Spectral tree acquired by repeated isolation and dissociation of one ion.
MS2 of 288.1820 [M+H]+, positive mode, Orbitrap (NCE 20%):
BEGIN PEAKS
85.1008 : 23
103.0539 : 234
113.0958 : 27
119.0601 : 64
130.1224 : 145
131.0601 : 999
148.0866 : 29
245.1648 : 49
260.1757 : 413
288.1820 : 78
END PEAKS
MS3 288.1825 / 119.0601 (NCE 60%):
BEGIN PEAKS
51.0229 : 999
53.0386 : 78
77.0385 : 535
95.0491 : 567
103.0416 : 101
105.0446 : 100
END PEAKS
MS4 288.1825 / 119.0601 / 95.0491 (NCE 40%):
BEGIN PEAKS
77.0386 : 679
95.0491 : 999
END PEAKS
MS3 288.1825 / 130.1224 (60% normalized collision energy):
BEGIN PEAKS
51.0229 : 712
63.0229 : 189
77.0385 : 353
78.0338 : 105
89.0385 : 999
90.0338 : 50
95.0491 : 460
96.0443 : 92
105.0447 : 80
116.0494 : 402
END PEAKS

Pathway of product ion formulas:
C15H22N5O+, minus C8H6N4 gives C7H16NO+
FORMULA: C15H21N5O
SMILES: CCCC(C)CC(=O)NCc1ccc(-c2nn[nH]n2)cc1
